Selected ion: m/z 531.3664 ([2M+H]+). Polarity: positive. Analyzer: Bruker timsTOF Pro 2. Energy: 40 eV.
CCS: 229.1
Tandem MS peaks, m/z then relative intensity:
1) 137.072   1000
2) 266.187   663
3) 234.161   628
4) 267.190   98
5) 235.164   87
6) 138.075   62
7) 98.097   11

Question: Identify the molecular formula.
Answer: C14H23N3O2
Question: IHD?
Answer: 5
Question: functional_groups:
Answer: amide; methoxy; piperidine; pyrazole
Question: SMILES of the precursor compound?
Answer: CCc1nn(C)cc1C(=O)N1CCC(C)(OC)CC1
